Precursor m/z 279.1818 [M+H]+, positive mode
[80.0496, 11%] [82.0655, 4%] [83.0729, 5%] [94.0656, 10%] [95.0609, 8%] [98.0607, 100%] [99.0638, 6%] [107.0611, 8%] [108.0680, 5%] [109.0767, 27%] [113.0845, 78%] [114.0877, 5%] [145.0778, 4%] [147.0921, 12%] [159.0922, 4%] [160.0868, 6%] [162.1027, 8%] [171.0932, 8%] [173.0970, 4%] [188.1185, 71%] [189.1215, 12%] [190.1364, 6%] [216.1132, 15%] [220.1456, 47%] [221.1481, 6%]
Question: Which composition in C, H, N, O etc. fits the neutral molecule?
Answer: C14H22N4O2
Question: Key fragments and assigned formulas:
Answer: 220.1456 C12H18N3O+; 216.1132 C12H14N3O+; 188.1185 C11H14N3+; 109.0767 C6H9N2+; 98.0607 C5H8NO+
Question: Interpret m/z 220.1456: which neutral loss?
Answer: C2H5NO
Question: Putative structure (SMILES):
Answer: COCC1(C(=O)NC)CCCN1Cc1ncc(C)cn1
Question: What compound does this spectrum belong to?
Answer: 2-(methoxymethyl)-N-methyl-1-[(5-methylpyrimidin-2-yl)methyl]pyrrolidine-2-carboxamide
Question: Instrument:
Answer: Bruker timsTOF Pro 2
Question: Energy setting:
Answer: 40 eV
Question: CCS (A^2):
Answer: 164.2
